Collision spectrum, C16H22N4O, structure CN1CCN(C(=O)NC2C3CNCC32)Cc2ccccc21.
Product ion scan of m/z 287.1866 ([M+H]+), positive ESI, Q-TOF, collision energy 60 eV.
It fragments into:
m/z (Th): 91.0552,106.0659,117.0582,118.0659,119.0737,120.0816,130.0661,131.0615,131.0737,132.0816,134.0972,146.0954
I: 66,16,26,56,17,57,42,14,79,70,100,28
